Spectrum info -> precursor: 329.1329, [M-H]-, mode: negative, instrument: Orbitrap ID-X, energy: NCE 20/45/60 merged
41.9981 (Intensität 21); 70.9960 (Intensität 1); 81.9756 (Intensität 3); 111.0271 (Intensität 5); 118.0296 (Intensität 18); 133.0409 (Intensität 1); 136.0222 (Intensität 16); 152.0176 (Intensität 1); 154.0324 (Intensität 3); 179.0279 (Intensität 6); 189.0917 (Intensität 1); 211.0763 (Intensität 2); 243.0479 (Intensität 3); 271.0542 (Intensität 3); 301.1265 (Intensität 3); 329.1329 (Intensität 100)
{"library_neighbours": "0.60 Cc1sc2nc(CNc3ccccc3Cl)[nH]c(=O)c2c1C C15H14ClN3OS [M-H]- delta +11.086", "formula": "C18H22N2O2S", "precursor_ion": "C18H21N2O2S-", "fragments": "179.0279 C8H7N2OS-; 136.0222 C7H6NS-; 118.0296 C7H4NO-; 111.0271 C6H7S-; 41.9981 CNO-", "smiles": "CCCCOc1cccc(C=NNC(=O)c2csc(C)c2C)c1"}
